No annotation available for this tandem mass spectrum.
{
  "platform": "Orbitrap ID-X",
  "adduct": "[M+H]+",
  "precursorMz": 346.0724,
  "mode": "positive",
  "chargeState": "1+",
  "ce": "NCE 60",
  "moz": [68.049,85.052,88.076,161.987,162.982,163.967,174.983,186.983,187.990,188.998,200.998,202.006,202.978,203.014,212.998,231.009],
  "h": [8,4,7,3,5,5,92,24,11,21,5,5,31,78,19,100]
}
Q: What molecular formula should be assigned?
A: C14H17Cl2N3O3
Q: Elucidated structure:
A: O=C(C1CN(c2ncc(Cl)cc2Cl)CCO1)N1CCOCC1
